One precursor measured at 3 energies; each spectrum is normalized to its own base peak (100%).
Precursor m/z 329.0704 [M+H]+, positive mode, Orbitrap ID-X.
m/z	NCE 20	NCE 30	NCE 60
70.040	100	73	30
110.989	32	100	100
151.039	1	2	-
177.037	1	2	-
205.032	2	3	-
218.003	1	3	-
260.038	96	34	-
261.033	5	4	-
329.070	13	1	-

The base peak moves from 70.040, C2H4N3+, at the lowest energy to 110.989, C5H3OS+, at the highest.
{"formula": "C15H12N4O3S", "smiles": "COc1cc(C=Nn2cnnc2)ccc1OC(=O)c1cccs1"}
